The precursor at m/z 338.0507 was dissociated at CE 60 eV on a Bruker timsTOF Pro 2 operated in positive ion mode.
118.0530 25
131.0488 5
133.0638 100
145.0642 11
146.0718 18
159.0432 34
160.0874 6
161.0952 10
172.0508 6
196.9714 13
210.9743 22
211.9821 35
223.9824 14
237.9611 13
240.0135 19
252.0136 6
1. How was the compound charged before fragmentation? [M+H]+
2. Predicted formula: C14H16BrN3O2
3. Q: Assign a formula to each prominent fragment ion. 252.0136 C10H11BrN3+; 240.0135 C9H11BrN3+; 237.9611 C8H5BrN3O+; 223.9824 C8H7BrN3+; 211.9821 C7H7BrN3+; 196.9714 C7H6BrN2+; 160.0874 C9H10N3+
4. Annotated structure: CCn1c(NC(=O)C2CCOC2)nc2ccc(Br)cc21
